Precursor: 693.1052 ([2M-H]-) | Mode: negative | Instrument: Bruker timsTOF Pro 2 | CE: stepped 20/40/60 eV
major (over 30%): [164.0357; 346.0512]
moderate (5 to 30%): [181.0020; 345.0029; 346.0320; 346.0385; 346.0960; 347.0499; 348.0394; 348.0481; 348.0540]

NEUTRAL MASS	347.0561
FORMULA	C17H14ClNO5
GROUPS	carboxylic acid, amide, benzene ring, aryl chloride
SMILES	O=C(O)CC(NC(=O)c1ccc2c(c1)OCO2)c1cccc(Cl)c1
NAME	3-[(1,3-dioxaindan-5-yl)formamido]-3-(3-chlorophenyl)propanoic acid
